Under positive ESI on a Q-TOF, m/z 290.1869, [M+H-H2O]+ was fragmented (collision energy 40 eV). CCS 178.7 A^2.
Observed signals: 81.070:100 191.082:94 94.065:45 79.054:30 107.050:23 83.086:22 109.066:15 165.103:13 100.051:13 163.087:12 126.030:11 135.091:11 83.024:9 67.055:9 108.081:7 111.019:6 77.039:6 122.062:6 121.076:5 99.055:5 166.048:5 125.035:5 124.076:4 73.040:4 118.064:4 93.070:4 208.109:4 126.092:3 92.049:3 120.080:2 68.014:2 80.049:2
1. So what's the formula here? C16H25N3O3
2. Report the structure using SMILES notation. O=C(Cc1noc(CC2(O)CCCC2)n1)NC1CCCCC1
